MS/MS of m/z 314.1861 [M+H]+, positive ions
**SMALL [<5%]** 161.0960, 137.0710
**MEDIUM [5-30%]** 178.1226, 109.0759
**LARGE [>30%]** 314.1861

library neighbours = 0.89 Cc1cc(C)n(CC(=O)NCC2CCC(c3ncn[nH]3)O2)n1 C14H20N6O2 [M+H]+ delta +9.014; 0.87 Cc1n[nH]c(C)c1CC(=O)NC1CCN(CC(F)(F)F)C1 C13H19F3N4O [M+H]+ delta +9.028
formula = C18H23N3O2
groups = amide; methoxy; benzene ring; pyrrolidine; pyrazole
smiles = COc1ccc(C2CCN(C(=O)Cc3c(C)n[nH]c3C)C2)cc1
instrument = Orbitrap ID-X
collision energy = NCE 20%
